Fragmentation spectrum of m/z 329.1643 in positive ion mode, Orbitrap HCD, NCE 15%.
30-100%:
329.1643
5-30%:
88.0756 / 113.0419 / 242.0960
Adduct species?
[M+H]+
Molecular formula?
C14H24N4O3S
State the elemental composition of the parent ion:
C14H25N4O3S+
Formula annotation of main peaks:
242.0960 C10H16N3O2S+, 113.0419 C6H9S+, 88.0756 C4H10NO+
What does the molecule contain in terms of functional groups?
imide, tertiary amine, urea, thioether, morpholine
Translate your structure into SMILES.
C1(=O)NCCN1C(=O)NCC1(N2CCOCC2)CCSCC1
